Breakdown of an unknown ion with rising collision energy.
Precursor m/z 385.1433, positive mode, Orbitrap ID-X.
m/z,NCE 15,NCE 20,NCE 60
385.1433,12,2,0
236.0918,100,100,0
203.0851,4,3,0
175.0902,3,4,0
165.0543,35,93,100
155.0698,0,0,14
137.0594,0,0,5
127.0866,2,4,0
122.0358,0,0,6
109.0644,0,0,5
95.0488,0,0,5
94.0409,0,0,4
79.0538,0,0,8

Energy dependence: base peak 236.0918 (C12H14NO4+) at low CE -> 165.0543 (C9H9O3+) at high CE.
Question: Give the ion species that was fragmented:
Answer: [M+H]+
Question: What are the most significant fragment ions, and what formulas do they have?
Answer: 236.0918 C12H14NO4+, 165.0543 C9H9O3+
Question: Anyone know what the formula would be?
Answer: C17H24N2O6S
Question: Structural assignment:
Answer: COc1ccc(C(=O)NCCC(=O)NC(CCSC)C(=O)O)cc1OC
Question: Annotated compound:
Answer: N-((3,4-dimethoxyphenyl)carbonyl)-beta-alanylmethionine
